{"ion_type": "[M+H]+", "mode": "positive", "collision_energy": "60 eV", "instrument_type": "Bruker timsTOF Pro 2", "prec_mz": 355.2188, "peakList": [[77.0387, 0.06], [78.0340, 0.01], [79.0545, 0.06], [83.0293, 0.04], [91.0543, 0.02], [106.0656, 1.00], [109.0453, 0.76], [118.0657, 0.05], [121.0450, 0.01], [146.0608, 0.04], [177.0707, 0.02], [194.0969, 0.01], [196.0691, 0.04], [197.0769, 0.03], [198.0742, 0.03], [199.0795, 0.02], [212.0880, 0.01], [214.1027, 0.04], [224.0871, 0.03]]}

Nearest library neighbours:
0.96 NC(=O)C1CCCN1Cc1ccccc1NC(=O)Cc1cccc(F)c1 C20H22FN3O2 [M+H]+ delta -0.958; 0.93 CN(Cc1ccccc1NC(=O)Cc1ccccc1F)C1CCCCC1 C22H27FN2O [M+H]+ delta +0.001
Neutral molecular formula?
C22H27FN2O
Which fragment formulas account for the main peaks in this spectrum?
118.0657 C8H8N+, 109.0453 C7H6F+, 106.0656 C7H8N+, 79.0545 C6H7+, 77.0387 C6H5+
Structure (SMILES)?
CN(Cc1ccccc1NC(=O)Cc1ccc(F)cc1)C1CCCCC1
